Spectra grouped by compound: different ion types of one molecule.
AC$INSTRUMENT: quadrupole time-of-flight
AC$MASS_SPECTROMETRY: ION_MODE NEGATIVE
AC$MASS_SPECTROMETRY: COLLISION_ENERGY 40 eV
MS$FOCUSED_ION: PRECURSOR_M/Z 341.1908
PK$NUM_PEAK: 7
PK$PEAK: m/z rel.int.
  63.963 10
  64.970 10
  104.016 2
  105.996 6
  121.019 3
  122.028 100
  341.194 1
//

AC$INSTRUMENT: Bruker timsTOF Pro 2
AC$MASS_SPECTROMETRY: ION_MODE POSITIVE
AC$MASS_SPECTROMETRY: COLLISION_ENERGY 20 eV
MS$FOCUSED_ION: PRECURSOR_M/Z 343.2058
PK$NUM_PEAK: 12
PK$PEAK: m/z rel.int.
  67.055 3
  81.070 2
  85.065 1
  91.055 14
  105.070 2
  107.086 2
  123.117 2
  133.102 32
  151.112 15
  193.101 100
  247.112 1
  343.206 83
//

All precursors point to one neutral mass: 342.1981 from 341.1908 as [M-H]-, 342.1985 from 343.2058 as [M+H]+.
Formula: C17H30N2O3S
Fragments: from the [M-H]- precursor, 122.028 C3H8NO2S-; 121.019 C3H7NO2S-; 105.996 C2H4NO2S-; 64.970 HO2S-; 63.963 O2S-
Smiles: CC(C)NS(=O)(=O)C1CCN(C(=O)C2CC2C2CCCCC2)C1
